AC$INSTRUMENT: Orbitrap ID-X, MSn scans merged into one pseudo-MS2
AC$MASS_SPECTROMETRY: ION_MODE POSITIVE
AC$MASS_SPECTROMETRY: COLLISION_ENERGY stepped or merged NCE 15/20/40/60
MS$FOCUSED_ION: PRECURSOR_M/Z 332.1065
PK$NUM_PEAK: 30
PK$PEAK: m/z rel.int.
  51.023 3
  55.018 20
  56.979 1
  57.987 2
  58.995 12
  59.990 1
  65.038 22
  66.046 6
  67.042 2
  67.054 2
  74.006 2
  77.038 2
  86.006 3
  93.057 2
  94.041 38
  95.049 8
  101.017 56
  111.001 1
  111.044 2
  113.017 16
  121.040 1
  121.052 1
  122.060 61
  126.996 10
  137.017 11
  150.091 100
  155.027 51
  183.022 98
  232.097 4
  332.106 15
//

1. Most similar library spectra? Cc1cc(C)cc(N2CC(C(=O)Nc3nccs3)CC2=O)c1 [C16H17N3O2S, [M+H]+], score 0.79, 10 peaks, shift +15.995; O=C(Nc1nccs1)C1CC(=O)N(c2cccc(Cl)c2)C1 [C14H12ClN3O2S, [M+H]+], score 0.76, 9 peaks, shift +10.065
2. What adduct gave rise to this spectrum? [M+H]+
3. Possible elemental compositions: C16H17N3O3S (+0.5 ppm), C9H17N9OS2 (-1.6 ppm), C11H20F3N3OS2 (-2.3 ppm), C17H10FN7 (+3.2 ppm); 34 CHNOPSFCl formulas within 5 ppm
4. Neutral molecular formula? C16H17N3O3S
5. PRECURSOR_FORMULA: C16H18N3O3S+
6. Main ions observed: 183.022 C7H7N2O2S+; 150.091 C9H12NO+; 122.060 C7H8NO+
7. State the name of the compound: 1-(4-ethoxyphenyl)-5-oxo-N-(1,3-thiazol-2-yl)pyrrolidine-3-carboxamide
8. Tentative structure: CCOc1ccc(N2CC(C(=O)Nc3nccs3)CC2=O)cc1
